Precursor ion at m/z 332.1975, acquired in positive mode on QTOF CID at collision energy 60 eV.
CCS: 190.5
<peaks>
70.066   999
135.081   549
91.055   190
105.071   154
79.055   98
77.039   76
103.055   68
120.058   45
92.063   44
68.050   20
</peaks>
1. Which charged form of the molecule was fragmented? [M+H]+
2. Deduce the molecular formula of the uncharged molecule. C18H25N3O3
3. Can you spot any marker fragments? 91.055 = benzyl/tropylium, 77.039 = phenyl, 70.066 = pyrrolinium (proline/pyrrolidine immonium)
4. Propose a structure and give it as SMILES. COc1cc(C)cc(CNC(=O)N2CCCC2C(=O)NC2CC2)c1
